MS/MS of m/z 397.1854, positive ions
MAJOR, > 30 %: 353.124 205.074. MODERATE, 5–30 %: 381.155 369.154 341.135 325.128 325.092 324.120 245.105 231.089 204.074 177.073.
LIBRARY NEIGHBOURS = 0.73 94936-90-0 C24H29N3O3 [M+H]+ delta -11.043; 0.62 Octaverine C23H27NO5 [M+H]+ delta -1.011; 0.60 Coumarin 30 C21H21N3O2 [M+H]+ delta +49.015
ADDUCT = [M+H]+
CANDIDATE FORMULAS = C18H30F2O5S (-0.2 ppm), C19H23F3N4O2 (+2.1 ppm), C11H22F2N10O4 (-3.1 ppm), C17H34ClN2O2PS (+3.6 ppm), C19H26F2N4OS (-3.6 ppm); 104 CHNOPSFCl formulas within 10 ppm
FORMULA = C19H23F3N4O2
FRAGMENTS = 381.155 C18H20F3N4O2+, 369.154 C17H20F3N4O2+, 353.124 C16H16F3N4O2+
SMILES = N1(c2nc(N)c3cc(OC)c(OC)cc3n2)CCC(C(F)(F)F)C2(CCC2)C1
NAME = 6,7-dimethoxy-2-[9-(trifluoromethyl)-6-azaspiro[3.5]nonan-6-yl]quinazolin-4-amine
INSTRUMENT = Bruker timsTOF Pro 2
COLLISION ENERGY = 60 eV
CCS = 193.5
